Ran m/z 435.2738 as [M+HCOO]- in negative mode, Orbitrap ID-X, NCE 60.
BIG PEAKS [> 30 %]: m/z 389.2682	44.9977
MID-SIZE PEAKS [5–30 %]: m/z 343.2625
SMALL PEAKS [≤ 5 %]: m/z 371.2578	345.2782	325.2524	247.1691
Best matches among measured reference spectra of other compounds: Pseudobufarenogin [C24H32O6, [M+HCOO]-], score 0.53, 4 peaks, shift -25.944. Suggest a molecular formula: C24H38O4. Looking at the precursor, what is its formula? C25H39O6-. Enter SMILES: CC(CCC(=O)O)C1CCC2C3CCC4CC(O)CCC4(C)C3CC(=O)C12C. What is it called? 12-Ketolithocholic acid.
